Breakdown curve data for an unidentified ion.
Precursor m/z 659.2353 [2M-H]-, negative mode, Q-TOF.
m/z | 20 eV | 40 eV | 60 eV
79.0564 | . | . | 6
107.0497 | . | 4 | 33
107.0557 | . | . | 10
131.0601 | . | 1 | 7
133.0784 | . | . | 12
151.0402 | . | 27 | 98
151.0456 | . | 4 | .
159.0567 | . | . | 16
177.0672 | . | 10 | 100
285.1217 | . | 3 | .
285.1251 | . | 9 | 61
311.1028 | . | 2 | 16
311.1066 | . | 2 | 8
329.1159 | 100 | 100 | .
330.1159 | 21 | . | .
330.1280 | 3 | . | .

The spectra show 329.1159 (C17H17N2O5-) as the strongest signal at low energy, with 177.0672 (C9H9N2O2-) taking its place at high energy.
1. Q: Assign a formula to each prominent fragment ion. 329.1159 C17H17N2O5-, 311.1028 C17H15N2O4-, 285.1251 C16H17N2O3-, 177.0672 C9H9N2O2-, 159.0567 C9H7N2O-, 151.0402 C8H7O3-, 133.0784 C8H9N2-, 107.0497 C7H7O-
2. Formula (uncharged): C17H18N2O5
3. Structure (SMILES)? O=C(O)C1CC=CCC1C(=O)Nc1ccc(N2CCOC2=O)cc1
4. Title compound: 6-{[4-(2-oxo-1,3-oxazolidin-3-yl)phenyl]carbamoyl}cyclohex-3-ene-1-carboxylic acid
